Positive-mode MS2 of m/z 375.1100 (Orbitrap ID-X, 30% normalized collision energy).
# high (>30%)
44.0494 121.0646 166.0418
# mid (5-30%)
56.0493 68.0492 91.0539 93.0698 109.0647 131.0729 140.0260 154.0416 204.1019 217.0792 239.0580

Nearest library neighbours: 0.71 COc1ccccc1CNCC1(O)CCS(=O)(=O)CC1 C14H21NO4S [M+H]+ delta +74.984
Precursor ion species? [M+H]+
Which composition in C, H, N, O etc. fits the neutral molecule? C19H19ClN2O4
Ring/double-bond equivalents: 11
Identify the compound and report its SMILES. Cc1ccccc1OCC(=O)NCC1CN(c2cccc(Cl)c2)C(=O)O1
